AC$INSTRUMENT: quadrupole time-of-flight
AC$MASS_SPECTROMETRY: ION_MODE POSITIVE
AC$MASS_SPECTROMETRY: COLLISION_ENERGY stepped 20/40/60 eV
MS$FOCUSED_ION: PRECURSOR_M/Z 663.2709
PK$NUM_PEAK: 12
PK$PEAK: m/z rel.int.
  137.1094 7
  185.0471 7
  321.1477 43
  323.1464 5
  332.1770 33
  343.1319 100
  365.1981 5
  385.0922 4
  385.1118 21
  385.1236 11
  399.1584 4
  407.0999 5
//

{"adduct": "[2M+Na]+", "neutral_mass": "320.1419", "formula": "C14H20N6OS", "fragments": "343.1319 C14H20N6NaOS+", "smiles": "CCC(NC(=O)Nc1nnc(C2CC2)s1)c1cnn(CC)c1", "name": "3-(5-cyclopropyl-1,3,4-thiadiazol-2-yl)-1-[1-(1-ethyl-1H-pyrazol-4-yl)propyl]urea"}
